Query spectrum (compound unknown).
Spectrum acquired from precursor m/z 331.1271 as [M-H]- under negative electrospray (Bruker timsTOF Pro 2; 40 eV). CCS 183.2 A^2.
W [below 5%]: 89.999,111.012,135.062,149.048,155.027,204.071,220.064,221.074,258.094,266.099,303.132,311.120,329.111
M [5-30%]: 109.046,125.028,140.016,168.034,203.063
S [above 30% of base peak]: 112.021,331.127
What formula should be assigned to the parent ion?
C18H17F2N2O2-
m/z 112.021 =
C5H3FNO-
Which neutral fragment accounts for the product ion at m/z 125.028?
C12H13FNO
What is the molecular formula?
C18H18F2N2O2
List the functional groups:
amide; phenol; benzene ring; pyridine; piperidine; aryl fluoride
Top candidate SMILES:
O=C(c1cc(F)cnc1O)N1CCC(Cc2cccc(F)c2)CC1
